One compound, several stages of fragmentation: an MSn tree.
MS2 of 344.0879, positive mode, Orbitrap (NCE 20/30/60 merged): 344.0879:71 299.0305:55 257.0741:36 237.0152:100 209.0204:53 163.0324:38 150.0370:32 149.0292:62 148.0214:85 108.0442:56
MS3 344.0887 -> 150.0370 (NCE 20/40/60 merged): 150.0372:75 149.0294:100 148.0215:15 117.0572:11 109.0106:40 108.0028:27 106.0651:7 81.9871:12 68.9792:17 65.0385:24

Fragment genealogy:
C17H18N3OS2+ -(C9H10N2OS)-> C8H8NS+
Adduct: [M+H]+
Formula: C17H17N3OS2
Smiles: CCNC(=S)Nc1ccc(OCc2nc3ccccc3s2)cc1
Name: N-[4-(1,3-benzothiazol-2-ylmethoxy)phenyl]-N'-ethylthiourea
